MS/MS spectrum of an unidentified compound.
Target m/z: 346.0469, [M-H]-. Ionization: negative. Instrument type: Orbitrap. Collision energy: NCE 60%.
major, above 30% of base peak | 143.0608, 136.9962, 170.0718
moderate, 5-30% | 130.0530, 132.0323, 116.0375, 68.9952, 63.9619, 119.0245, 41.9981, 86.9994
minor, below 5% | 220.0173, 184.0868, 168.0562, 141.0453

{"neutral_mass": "347.0551", "precursor_ion": "C13H11F3N3O3S-", "fragments": "136.9962 C3F3N2O-, 116.0375 C7H4N2-, 68.9952 CF3-, 63.9619 O2S-", "formula": "C13H12F3N3O3S", "rdbe": "8", "groups": "sulfonamide, benzene ring, trifluoromethyl", "smiles": "CC1(NS(=O)(=O)c2ccc(-c3noc(C(F)(F)F)n3)cc2)CC1"}
